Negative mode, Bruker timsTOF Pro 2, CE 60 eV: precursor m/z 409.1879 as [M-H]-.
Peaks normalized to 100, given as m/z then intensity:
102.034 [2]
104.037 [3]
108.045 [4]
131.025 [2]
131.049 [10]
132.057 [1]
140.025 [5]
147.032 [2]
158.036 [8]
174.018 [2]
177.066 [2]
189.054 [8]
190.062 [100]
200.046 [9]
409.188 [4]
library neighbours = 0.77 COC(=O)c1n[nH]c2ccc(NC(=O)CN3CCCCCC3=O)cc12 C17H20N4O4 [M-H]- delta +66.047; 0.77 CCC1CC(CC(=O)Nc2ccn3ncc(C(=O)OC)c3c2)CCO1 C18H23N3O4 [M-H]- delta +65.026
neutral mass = 410.1954
formula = C22H26N4O4
fragments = 200.046 C10H6N3O2-, 190.062 C9H8N3O2-, 158.036 C8H4N3O-, 140.025 C8H2N3-
name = methyl 5-{2-[(adamantan-1-yl)formamido]acetamido}-1H-indazole-3-carboxylate
smiles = COC(=O)c1n[nH]c2ccc(NC(=O)CNC(=O)C34CC5CC(CC(C5)C3)C4)cc12
